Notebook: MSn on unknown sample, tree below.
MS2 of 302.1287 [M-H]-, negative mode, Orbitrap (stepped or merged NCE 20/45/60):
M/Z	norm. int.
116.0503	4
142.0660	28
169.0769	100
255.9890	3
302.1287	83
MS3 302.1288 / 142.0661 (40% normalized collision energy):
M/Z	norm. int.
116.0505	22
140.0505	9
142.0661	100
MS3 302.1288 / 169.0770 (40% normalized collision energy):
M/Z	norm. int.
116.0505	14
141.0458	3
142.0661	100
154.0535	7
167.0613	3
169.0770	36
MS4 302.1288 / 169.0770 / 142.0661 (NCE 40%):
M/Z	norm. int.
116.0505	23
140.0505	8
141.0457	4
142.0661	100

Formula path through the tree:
C19H16N3O-, minus C9H8N2O gives C10H8N-
C19H16N3O-, minus C8H7NO gives C11H9N2-, minus CHN gives C10H8N-
{"formula": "C19H17N3O", "class": "Indoles and derivatives / Pyridoindoles", "np_class": "Alkaloids; Anthranilic acid alkaloids; Benzodiazepine alkaloids", "smiles": "CN1c2ccccc2C(=O)N2CCc3c([nH]c4ccccc34)C21", "name": "Evodiamine"}
